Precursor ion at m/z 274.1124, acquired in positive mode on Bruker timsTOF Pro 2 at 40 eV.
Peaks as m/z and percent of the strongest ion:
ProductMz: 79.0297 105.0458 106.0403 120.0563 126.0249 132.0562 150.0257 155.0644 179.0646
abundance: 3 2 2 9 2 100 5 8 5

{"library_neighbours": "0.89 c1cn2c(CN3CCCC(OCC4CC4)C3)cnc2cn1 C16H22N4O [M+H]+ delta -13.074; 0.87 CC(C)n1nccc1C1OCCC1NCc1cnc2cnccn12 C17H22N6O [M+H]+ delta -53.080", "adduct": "[M+H]+", "formula": "C13H15N5S", "fragments": "155.0644 C7H11N2S+, 132.0562 C7H6N3+, 120.0563 C6H6N3+", "smiles": "CCCc1cnc(NCc2cnc3cnccn23)s1"}
